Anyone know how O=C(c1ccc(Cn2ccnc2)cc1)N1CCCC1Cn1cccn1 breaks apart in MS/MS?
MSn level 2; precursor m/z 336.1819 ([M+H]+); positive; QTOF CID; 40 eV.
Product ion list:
118.0417:100[C6H4N3+] 185.0713:68[C11H9N2O+] 172.1124:58[C12H14N+] 150.1030:47[C8H12N3+] 268.1451:44[C16H18N3O+] 82.0653:32[C5H8N+] 159.1049:31[C11H13N+] 131.0496:25[C9H7O+]
